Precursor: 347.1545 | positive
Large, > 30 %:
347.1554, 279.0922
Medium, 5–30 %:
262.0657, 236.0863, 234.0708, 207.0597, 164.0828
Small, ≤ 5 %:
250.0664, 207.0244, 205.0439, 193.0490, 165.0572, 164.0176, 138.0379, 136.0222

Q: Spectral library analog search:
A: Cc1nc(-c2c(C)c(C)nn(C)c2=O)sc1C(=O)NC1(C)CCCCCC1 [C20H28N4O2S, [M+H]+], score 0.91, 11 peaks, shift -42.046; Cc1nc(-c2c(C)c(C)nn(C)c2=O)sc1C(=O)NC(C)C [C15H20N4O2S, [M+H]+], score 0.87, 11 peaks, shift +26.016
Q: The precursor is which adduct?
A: [M+H]+
Q: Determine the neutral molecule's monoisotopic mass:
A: 346.1463
Q: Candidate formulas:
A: C12H25F3N4S2 (-0.1 ppm), C15H16F2N8 (+1.8 ppm), C17H22N4O2S (+2.5 ppm), C14H18N8O3 (-8.6 ppm), C14H23F5N2S (-8.6 ppm); 69 CHNOPSFCl formulas within 10 ppm
Q: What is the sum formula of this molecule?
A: C17H22N4O2S
Q: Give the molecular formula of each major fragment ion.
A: 279.0922 C12H15N4O2S+, 262.0657 C12H12N3O2S+, 236.0863 C11H14N3OS+, 234.0708 C11H12N3OS+, 207.0597 C10H11N2OS+
Q: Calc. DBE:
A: 9
Q: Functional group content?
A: amide; thiazole
Q: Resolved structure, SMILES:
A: Cc1nc(-c2c(C)c(C)nn(C)c2=O)sc1C(=O)NC(C)C1CC1
Q: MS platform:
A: Bruker timsTOF Pro 2
Q: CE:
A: stepped 20/40/60 eV
Q: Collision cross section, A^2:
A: 186.2
